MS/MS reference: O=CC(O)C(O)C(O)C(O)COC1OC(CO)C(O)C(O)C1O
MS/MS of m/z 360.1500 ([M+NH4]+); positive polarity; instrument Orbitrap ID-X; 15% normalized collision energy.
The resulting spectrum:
61.0281:6[C2H5O2+] 85.0281:43[C4H5O2+] 91.0387:22[C3H7O3+] 97.0281:19[C5H5O2+] 103.0387:6[C4H7O3+] 127.0388:33[C6H7O3+] 145.0495:81[C6H9O4+] 163.0601:100[C6H11O5+] 180.0866:4 325.1152:2
